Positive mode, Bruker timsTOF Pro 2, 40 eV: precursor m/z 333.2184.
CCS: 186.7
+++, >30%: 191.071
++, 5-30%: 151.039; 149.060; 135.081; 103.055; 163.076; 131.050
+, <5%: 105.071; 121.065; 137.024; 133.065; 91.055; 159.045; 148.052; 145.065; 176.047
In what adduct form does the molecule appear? [M+H]+
Assigned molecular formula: C19H28N2O3
Propose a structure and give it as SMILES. COc1cc(OC2CC2)ccc1C(=O)N(C)C1CCN(C(C)C)C1
Q: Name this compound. 4-cyclopropoxy-2-methoxy-N-methyl-N-[1-(propan-2-yl)pyrrolidin-3-yl]benzamide
